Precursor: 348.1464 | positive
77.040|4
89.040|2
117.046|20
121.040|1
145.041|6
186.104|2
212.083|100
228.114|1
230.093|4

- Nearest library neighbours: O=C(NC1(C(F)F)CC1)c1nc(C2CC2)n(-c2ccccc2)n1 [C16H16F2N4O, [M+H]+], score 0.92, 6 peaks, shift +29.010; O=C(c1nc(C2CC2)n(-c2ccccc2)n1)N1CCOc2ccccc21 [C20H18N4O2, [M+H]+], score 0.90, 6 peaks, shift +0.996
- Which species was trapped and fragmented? [M+H]+
- Exact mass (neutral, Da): 347.1382
- Formulas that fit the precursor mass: C16H26FNO2S2 (+0.6 ppm), C19H17N5O2 (+2.6 ppm), C11H21N7O4S (+4.5 ppm); 63 CHNOPSFCl formulas within 10 ppm
- What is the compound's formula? C19H17N5O2
- Precursor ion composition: C19H18N5O2+
- Which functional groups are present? amide; benzene ring; pyridine
- What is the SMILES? c12cccnc1OCCN2C(=O)c1nc(C2CC2)n(-c2ccccc2)n1
- Which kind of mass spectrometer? Bruker timsTOF Pro 2
- CE: 40 eV
- CCS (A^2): 189.7
